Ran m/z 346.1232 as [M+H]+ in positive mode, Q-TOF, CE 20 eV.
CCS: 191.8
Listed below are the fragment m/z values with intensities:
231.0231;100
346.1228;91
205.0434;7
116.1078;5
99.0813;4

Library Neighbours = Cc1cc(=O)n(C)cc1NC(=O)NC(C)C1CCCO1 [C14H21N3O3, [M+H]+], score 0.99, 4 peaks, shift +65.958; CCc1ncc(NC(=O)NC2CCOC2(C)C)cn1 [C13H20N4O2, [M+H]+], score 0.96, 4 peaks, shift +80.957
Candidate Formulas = C16H24ClNO3S (-1.8 ppm), C15H13F2N7O (+2.8 ppm), C17H19N3O3S (+3.5 ppm), C9H15F4N7O3 (-3.8 ppm); 70 CHNOPSFCl formulas within 10 ppm
Formula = C17H19N3O3S
Fragments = 231.0231 C11H7N2O2S+; 205.0434 C10H9N2OS+; 116.1078 C6H14NO+
Rdbe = 10
Smiles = O=C(Nc1ccsc1C(=O)NC1CCCOCC1)c1ccncc1
